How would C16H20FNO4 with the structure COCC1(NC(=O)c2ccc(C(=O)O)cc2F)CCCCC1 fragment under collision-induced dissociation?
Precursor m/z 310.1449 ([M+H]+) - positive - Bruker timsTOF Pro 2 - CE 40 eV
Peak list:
67.0546 ... 15
93.0704 ... 8
95.0863 ... 100
97.0456 ... 3
123.0249 ... 2
167.0145 ... 48
184.0412 ... 30
